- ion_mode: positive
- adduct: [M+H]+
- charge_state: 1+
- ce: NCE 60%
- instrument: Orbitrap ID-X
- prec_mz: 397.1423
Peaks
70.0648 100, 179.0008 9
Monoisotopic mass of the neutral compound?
396.1353
Candidate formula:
C21H21ClN4O2
Resolved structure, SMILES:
c1(-c2noc(C3CCCN3C(=O)NCCc3ccccc3)n2)cccc(Cl)c1
